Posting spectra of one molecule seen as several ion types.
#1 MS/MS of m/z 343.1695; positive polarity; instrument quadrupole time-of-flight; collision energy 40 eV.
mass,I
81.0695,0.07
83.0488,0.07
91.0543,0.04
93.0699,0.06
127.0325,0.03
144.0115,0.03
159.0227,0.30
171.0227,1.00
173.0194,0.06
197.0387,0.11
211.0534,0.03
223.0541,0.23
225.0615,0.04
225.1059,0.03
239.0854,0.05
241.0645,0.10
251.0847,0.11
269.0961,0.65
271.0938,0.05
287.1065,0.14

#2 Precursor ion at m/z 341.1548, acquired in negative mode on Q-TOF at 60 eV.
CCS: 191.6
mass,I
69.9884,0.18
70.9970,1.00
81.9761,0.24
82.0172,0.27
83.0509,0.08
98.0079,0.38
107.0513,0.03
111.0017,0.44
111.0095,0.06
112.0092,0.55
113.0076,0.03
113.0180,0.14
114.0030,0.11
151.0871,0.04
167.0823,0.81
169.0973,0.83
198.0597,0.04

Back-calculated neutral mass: 342.1622 from 343.1695 as [M+H]+; 342.1621 from 341.1548 as [M-H]-.
{"formula": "C16H26N2O4S", "fragments": "from the [M+H]+ precursor, 287.1065 C12H19N2O4S+; 269.0961 C12H17N2O3S+; 251.0847 C12H15N2O2S+; 241.0645 C10H13N2O3S+; 223.0541 C10H11N2O2S+", "smiles": "Cc1nc(NCC(O)C2CCOCC2)sc1C(=O)OC(C)(C)C"}
